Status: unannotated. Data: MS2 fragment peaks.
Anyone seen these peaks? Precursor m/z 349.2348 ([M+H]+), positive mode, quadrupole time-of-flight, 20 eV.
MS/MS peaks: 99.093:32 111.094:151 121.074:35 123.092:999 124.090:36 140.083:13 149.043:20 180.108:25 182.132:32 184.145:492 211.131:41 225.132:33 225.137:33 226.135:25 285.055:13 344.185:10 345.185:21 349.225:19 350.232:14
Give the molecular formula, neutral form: C17H28N6O2. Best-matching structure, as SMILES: CCc1nn(C)cc1CNC(=O)N1CCN(CC(=O)NC2CC2)CC1. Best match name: 4-[(cyclopropylcarbamoyl)methyl]-N-[(3-ethyl-1-methyl-1H-pyrazol-4-yl)methyl]piperazine-1-carboxamide.
